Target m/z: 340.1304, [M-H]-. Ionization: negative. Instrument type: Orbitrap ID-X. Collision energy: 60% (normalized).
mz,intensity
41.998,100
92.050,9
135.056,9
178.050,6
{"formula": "C18H19N3O4", "fragments": "178.050 C9H8NO3-, 135.056 C7H7N2O-, 92.050 C6H6N-, 41.998 CNO-", "diagnostic_ions": "41.998 = cyanate", "smiles": "Cc1ccc(C(=O)NCCNC(=O)c2ccc3c(c2)OCCO3)cn1"}
